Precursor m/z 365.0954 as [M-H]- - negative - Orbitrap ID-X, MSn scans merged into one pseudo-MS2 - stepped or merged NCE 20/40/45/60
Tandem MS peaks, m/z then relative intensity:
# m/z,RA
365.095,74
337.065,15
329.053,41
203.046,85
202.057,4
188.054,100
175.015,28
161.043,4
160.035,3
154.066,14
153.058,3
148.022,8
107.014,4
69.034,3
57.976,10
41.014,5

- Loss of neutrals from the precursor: C2H4 (ethylene) to 337.065
- Which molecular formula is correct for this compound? C20H18N2O3S
- Connectivity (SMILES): Cc1ccc(-c2csc(NC(=O)c3ccc4c(c3)OCCO4)n2)c(C)c1
